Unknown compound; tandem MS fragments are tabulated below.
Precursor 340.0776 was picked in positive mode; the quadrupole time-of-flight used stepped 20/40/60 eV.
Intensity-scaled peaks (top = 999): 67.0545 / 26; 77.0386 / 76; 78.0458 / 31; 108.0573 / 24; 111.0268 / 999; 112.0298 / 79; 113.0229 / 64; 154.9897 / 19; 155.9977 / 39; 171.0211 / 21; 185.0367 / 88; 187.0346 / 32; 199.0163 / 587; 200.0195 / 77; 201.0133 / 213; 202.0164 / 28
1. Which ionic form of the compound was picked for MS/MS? [M+H]+
2. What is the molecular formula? C16H18ClNO3S
3. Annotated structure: COc1cc(C(=O)N(C)Cc2sccc2C)cc(Cl)c1OC
